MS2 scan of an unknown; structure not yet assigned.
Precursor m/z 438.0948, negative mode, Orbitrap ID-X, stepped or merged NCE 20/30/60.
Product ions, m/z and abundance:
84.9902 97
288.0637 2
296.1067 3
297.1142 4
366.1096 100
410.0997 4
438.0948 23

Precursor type [M-H]-; M(neutral) = 438.0948 + 1.0073 = 439.1021 Da.
Of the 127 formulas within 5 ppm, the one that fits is C24H16F3NO4 (-2.4 ppm, RDBE 16).
Interpreting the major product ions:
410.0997 C23H15F3NO3-, loss of carbon monoxide (CO)
366.1096 C22H15F3NO-, loss of C2O3
297.1142 C21H15NO-, loss of C3F3O3
84.9902 CF3O-, loss of C23H15NO3
Fragment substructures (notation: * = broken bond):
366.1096 *c1cn(Cc2ccccc2)c2ccc(-c3ccc(OC(F)(F)F)cc3)cc12
297.1142 *Oc1ccc(-c2ccc3c(c2)c(*)cn3Cc2ccccc2)cc1
84.9902 *OC(F)(F)F
Taken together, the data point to Tiplaxtinin (C24H16F3NO4; O=C(O)C(=O)c1cn(Cc2ccccc2)c2ccc(-c3ccc(OC(F)(F)F)cc3)cc12).
